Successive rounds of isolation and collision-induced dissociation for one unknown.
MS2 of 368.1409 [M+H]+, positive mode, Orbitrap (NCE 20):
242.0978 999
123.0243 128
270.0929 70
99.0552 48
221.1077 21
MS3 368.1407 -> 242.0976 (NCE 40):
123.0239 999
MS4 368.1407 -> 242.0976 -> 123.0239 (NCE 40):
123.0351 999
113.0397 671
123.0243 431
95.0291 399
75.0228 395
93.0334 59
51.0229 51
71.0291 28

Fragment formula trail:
C20H19FN3O3+ -(C5H6N2O2)-> C15H13FNO+ -(C8H9N)-> C7H4FO+
Determine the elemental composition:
C20H18FN3O3
Deduced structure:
Cc1cc(NC(=O)C(Cc2ccccc2)NC(=O)c2ccccc2F)no1
